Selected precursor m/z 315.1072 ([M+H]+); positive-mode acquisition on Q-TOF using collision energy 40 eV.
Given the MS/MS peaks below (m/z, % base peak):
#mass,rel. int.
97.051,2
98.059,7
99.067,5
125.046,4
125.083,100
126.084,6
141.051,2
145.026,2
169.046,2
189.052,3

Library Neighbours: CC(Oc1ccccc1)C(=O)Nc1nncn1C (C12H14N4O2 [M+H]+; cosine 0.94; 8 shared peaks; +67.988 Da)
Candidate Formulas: C16H15FN4S (-0.7 ppm), C10H14F4N4O3 (-0.9 ppm), C9H19ClN4O6 (+1.9 ppm), C13H13F3N4O2 (+2.7 ppm), C11H24ClN2O2PS (+4.6 ppm); 52 CHNOPSFCl formulas within 10 ppm
Formula: C13H13F3N4O2
Groups: amide; benzene ring; trifluoromethyl
Smiles: CC(Oc1ccc(C(F)(F)F)cc1)C(=O)Nc1nncn1C
